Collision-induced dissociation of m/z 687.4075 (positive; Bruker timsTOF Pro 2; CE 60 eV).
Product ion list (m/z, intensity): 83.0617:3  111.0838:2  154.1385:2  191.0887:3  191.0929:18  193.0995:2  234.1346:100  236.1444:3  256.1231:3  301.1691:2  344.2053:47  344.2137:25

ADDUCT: [2M+H]+
FRAGMENTS: 234.1346 C11H16N5O+; 191.0929 C9H11N4O+
FORMULA: C18H25N5O2
RDBE: 9
GROUPS: amide; tertiary amine; piperazine; pyrazole; pyrimidine
SMILES: O=C(CC1CCCC1)N1CCN(Cc2cc(=O)n3nccc3[nH]2)CC1
NAME: 5-{[4-(2-cyclopentylacetyl)piperazin-1-yl]methyl}-4H,7H-pyrazolo[1,5-a]pyrimidin-7-one
